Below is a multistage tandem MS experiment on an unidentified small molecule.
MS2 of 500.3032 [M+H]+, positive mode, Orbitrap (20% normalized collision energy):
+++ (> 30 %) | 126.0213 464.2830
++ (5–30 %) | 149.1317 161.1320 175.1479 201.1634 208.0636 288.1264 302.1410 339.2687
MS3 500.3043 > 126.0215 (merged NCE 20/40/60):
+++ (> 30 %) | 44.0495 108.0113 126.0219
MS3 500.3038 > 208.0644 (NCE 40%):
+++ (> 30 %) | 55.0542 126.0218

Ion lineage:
C26H46NO6S+ -(C24H38O3)-> C2H8NO3S+
C26H46NO6S+ -(C19H32O2)-> C7H14NO4S+
1. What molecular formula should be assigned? C26H45NO6S
2. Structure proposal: CC(CCC(=O)NCCS(=O)(=O)O)C1CCC2C3CCC4CC(O)CCC4(C)C3CC(O)C12C
3. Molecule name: Taurodeoxycholic acid
4. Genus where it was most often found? Homo
